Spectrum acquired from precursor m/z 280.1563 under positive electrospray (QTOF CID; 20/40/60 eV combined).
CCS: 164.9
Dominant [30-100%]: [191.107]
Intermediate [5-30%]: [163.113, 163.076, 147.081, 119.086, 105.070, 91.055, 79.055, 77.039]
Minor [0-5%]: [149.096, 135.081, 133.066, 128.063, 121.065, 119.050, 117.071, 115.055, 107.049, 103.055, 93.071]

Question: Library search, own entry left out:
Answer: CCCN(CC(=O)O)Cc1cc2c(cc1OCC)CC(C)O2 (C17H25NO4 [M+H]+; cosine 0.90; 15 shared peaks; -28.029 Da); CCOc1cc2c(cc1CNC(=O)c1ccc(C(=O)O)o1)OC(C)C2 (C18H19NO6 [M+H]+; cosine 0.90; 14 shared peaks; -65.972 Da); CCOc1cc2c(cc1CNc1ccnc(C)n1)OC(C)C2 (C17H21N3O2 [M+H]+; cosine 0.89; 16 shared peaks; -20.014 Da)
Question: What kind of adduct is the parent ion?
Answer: [M+H]+
Question: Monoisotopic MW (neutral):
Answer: 279.1471
Question: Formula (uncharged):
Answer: C15H21NO4
Question: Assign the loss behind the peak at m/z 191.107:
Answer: C3H7NO2
Question: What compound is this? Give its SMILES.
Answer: CCOc1cc2c(cc1CN(C)CC(=O)O)OC(C)C2
